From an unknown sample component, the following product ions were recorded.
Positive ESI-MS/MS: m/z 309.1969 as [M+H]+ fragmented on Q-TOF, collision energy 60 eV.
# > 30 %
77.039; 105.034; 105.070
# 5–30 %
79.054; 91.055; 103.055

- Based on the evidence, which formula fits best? C20H24N2O
- Give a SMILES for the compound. O=C(NCC1CCN(CCc2ccccc2)C1)c1ccccc1
- Name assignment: N-{[1-(2-phenylethyl)pyrrolidin-3-yl]methyl}benzamide
